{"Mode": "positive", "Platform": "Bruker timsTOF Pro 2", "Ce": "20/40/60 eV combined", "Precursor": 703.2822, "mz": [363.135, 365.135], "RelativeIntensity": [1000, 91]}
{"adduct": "[2M+Na]+", "formula": "C16H24N2O4S", "precursor_ion": "C32H48N4NaO8S2+", "smiles": "Cc1ccc(C(=O)N2CCCC(S(=O)(=O)NC3CCCC3)C2)o1"}
